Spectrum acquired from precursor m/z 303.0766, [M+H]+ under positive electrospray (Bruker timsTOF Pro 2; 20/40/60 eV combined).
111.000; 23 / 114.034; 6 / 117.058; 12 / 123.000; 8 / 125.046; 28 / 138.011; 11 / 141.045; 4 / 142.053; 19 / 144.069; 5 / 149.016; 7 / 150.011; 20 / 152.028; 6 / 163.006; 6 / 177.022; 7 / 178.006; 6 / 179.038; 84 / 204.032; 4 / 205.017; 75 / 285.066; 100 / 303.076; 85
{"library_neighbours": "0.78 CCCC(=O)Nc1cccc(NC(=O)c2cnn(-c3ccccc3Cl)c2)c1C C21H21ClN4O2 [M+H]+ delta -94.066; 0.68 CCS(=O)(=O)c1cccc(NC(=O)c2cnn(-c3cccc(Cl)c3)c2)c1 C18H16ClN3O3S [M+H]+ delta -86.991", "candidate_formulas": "C16H12F2N2S (+1.3 ppm), C10H14N4O5S (+2.8 ppm), C13H11ClN6O (+3.4 ppm), C9H16ClFN2O6 (+4.1 ppm); 63 CHNOPSFCl formulas within 10 ppm", "formula": "C13H11ClN6O", "precursor_ion": "C13H12ClN6O+", "neutral_losses": "H2O (water) to 285.066", "name": "1-(4-chlorophenyl)-N-(1-methyl-1H-1,2,4-triazol-3-yl)-1H-pyrazole-4-carboxamide", "smiles": "O=C(Nc1ncn(C)n1)c1cnn(-c2ccc(Cl)cc2)c1"}
